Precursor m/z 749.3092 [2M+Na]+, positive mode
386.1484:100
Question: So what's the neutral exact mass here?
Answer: 363.1594
Question: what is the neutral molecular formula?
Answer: C18H22FN3O4
Question: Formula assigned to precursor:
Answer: C36H44F2N6NaO8+
Question: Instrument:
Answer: Bruker timsTOF Pro 2
Question: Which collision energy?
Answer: stepped 20/40/60 eV
Question: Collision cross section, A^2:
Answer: 266.1
